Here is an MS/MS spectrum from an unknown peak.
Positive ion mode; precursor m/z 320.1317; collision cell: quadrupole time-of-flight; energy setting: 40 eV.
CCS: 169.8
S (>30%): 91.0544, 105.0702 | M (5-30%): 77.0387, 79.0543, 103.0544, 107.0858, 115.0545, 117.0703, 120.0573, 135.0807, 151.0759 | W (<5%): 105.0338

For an [M+H]+ ion, the uncharged species has mass 320.1317 - 1.0073 = 319.1244 Da.
formula_candidates=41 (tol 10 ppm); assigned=C17H21NO3S; error=+0.7 ppm; rdbe=8
Explained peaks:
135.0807 C9H11O+, loss of C8H11NO2S
120.0573 C8H8O+, loss of C9H14NO2S
115.0545 C9H7+, loss of C8H15NO3S
107.0858 C8H11+, loss of C9H11NO3S
105.0702 C8H9+, loss of C9H13NO3S
103.0544 C8H7+, loss of C9H15NO3S
91.0544 C7H7+, loss of C10H15NO3S; benzyl/tropylium
79.0543 C6H7+, loss of C11H15NO3S
77.0387 C6H5+, loss of C11H17NO3S; phenyl
Each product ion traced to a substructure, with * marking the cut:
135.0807 *c1ccc(OC)c(C)c1C
107.0858 *CCc1ccccc1
105.0702 *CCc1ccccc1
103.0544 *CCc1ccccc1
ID: COc1ccc(S(=O)(=O)NCCc2ccccc2)c(C)c1C  FORMULA: C17H21NO3S
